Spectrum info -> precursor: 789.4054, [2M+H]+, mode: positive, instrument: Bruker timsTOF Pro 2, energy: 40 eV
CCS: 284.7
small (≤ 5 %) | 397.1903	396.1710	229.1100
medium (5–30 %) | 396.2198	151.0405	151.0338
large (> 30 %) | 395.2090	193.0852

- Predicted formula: C22H26N4O3
- Which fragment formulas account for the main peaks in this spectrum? 395.2090 C22H27N4O3+; 193.0852 C11H13O3+; 151.0405 C8H7O3+
- RDBE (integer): 12
- Report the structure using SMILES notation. COc1cc(C(=O)N2CCC(c3nnc4ccccn34)CC2)ccc1OC(C)C
- Compound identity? 1-[3-methoxy-4-(propan-2-yloxy)benzoyl]-4-{[1,2,4]triazolo[4,3-a]pyridin-3-yl}piperidine
